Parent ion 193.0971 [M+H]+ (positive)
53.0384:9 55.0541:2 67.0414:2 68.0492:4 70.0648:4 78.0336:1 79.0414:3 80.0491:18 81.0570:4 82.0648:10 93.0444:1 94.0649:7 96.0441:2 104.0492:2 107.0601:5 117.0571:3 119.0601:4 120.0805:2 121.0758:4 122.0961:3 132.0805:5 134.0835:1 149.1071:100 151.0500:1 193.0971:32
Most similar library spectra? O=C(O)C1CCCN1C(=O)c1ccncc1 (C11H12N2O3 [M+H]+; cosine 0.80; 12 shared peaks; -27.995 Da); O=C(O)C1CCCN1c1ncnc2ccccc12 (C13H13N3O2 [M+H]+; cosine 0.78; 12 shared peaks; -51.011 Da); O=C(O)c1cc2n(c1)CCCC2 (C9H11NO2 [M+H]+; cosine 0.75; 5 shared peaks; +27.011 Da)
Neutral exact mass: 192.0899
Identify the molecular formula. C10H12N2O2
Write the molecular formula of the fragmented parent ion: C10H13N2O2+
Q: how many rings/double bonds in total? 6
Give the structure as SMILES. O=C(O)c1ccncc1N1CCCC1
Common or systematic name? 3-(Pyrrolidin-1-yl)isonicotinic acid
MS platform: Orbitrap ID-X
Collision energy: NCE 20/30/60 merged
